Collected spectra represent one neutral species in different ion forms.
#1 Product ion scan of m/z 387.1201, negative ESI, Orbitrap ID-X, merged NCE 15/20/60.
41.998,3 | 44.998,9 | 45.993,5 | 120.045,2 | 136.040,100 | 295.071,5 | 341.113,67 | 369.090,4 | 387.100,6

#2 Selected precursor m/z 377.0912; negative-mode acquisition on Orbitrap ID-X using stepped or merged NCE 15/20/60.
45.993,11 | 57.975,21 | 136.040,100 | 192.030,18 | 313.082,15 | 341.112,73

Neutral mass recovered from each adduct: 342.1219 from 387.1201 as [M+HCOO]-, 342.1218 from 377.0912 as [M+Cl]-.
Formula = C18H18N2O5
Fragments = from the [M+Cl]- precursor, 313.082 C16H13N2O5-, 192.030 C9H6NO4-, 136.040 C7H6NO2-, 45.993 NO2-
Class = Organic acids and derivatives > Carboxylic acids and derivatives > Amino acids, peptides, and analogues
Smiles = CCOC(=O)C(Cc1ccc([N+](=O)[O-])cc1)NC(=O)c1ccccc1
